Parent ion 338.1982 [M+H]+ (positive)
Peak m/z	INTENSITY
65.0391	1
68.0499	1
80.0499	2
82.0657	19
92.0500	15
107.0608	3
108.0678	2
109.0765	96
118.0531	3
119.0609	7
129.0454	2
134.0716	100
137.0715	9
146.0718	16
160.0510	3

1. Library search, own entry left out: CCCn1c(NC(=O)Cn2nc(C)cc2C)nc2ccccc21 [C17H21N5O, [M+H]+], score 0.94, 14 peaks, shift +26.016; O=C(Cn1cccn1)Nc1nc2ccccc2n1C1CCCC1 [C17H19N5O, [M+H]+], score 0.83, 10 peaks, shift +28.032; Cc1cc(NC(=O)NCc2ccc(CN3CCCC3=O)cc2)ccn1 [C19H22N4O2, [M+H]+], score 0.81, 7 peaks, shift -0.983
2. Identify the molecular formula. C19H23N5O
3. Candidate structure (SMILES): Cc1cc(C)n(CC(=O)Nc2nc3ccccc3n2C2CCCC2)n1
4. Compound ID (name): N-(1-cyclopentyl-1H-1,3-benzodiazol-2-yl)-2-(3,5-dimethyl-1H-pyrazol-1-yl)acetamide
5. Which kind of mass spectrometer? Bruker timsTOF Pro 2
6. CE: 60 eV
7. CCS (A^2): 185.2
